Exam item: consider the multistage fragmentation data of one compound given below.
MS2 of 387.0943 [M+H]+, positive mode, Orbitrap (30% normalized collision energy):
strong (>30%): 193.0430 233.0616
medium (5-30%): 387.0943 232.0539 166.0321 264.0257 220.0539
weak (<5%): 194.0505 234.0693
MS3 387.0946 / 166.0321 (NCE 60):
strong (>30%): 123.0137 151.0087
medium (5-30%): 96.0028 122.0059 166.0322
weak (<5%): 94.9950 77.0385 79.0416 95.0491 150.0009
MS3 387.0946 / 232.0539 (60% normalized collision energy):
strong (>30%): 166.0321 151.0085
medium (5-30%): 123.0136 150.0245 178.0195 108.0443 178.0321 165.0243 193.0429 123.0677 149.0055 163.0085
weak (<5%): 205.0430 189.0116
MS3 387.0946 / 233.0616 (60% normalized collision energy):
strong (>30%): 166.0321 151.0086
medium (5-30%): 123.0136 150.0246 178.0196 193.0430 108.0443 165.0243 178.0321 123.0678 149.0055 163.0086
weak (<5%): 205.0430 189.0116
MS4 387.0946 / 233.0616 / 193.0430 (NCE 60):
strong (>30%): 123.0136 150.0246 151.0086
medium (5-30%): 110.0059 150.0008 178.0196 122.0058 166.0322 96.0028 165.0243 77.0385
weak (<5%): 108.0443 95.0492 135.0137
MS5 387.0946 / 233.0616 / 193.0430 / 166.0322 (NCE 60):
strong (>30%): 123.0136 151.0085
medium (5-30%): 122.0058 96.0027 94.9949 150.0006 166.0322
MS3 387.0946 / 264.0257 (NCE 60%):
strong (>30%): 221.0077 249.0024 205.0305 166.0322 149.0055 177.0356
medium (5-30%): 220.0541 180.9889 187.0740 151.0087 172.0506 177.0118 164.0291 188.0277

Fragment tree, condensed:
C18H19N4O2S2+, minus C10H11N3OS gives C8H8NOS+
C18H19N4O2S2+, minus C7H9NOS gives C11H10N3OS+
C18H19N4O2S2+, minus C7H8NOS gives C11H11N3OS+, minus C2H2N gives C9H9N2OS+, minus CHN gives C8H8NOS+
C18H19N4O2S2+, minus C7H9NO gives C11H10N3OS2+
1. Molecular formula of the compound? C18H18N4O2S2
2. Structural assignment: COc1ccc2c(c1)SCC(NNC1=Nc3ccc(OC)cc3SC1)=N2
